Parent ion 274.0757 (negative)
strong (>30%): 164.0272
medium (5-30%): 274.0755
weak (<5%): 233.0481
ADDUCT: [M-H]-
FORMULA: C14H14ClN3O
FRAGMENTS: 164.0272 C9H7ClN-
SMILES: CC(CC#N)NC(=O)c1c(Cl)c2ccccc2n1C
INSTRUMENT: Bruker timsTOF Pro 2
COLLISION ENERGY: 20 eV
